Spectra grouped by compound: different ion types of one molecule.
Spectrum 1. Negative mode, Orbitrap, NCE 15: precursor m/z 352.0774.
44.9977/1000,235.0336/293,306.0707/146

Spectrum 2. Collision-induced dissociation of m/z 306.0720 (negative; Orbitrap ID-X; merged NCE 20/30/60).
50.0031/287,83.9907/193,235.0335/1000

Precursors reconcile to 307.0792 from 352.0774 as [M+HCOO]-; 307.0793 from 306.0720 as [M-H]-.
Assigned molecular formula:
C14H14FN3O2S
Note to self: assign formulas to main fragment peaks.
from the [M-H]- precursor, 83.9907 C3H2NS-
Structure, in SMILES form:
CCNC(=O)c1nc(C(=O)NCc2ccccc2F)cs1
